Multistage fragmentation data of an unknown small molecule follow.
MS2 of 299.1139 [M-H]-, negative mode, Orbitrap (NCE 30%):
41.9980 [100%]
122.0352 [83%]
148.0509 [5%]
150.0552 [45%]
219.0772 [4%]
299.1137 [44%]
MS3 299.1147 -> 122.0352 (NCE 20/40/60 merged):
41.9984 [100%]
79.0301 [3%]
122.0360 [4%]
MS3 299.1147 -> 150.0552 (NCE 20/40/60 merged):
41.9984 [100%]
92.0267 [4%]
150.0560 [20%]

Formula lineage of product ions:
C15H15N4O3- -(C10H11NO2)-> C5H4N3O-
C15H15N4O3- -(C7H7N3O)-> C8H8NO2-
{"formula": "C15H16N4O3", "smiles": "COc1cccc(C(=O)NCCNC(=O)c2cnccn2)c1", "name": "N-(2-{[(3-methoxyphenyl)carbonyl]amino}ethyl)pyrazine-2-carboxamide"}
